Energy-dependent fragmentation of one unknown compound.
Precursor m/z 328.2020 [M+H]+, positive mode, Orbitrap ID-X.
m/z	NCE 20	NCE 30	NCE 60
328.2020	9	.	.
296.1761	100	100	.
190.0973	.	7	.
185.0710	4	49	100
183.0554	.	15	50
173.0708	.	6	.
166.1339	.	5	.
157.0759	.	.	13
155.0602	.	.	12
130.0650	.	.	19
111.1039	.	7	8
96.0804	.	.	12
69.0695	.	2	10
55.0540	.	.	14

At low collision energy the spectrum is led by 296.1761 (C18H22N3O+); at high energy, 185.0710 (C11H9N2O+) takes over.
Identify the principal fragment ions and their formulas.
296.1761 C18H22N3O+; 185.0710 C11H9N2O+; 183.0554 C11H7N2O+; 157.0759 C10H9N2+; 155.0602 C10H7N2+; 96.0804 C6H10N+; 55.0540 C4H7+
Identify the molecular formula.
C19H25N3O2
Please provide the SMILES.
COCc1c(C(=O)N2CC(C)CC(C)C2)cnn1-c1ccccc1
